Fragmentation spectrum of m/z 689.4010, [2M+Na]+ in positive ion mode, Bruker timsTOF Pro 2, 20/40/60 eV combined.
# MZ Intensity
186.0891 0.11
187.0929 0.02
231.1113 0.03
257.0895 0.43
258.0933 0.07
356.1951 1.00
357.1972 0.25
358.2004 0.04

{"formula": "C18H27N3O3", "smiles": "CC(Nc1ccccc1OCC)C(=O)NC(=O)NC1CCCCC1"}
